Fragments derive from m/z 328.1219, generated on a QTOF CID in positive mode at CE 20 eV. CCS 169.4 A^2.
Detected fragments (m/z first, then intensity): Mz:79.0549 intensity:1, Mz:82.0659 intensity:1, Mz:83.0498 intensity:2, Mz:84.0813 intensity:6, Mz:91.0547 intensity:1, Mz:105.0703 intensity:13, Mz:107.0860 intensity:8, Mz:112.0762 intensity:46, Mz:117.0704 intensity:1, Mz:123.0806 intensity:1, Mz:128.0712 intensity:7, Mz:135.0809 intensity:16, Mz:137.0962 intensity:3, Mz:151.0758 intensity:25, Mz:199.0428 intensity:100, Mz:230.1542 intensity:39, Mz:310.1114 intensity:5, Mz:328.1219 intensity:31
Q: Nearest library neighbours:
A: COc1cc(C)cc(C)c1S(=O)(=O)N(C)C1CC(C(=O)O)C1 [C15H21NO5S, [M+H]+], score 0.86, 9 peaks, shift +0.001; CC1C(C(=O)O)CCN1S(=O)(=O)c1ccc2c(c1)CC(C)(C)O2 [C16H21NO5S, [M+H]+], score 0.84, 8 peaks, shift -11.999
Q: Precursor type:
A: [M+H]+
Q: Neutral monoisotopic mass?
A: 327.1140
Q: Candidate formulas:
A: C10H20Cl2FN7 (+1.5 ppm), C15H21NO5S (+1.8 ppm), C11H20F2N3O4P (-4.1 ppm), C16H14FN5O2 (+4.5 ppm); 49 CHNOPSFCl formulas within 10 ppm
Q: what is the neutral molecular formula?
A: C15H21NO5S
Q: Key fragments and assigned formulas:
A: 310.1114 C15H20NO4S+; 199.0428 C9H11O3S+; 135.0809 C9H11O+; 128.0712 C6H10NO2+; 112.0762 C6H10NO+; 107.0860 C8H11+; 105.0703 C8H9+; 84.0813 C5H10N+
Q: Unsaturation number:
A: 6
Q: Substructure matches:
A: carboxylic acid, methoxy, sulfonamide, benzene ring, pyrrolidine
Q: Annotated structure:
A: COc1cc(C)cc(C)c1S(=O)(=O)N1CC(C)C(C(=O)O)C1
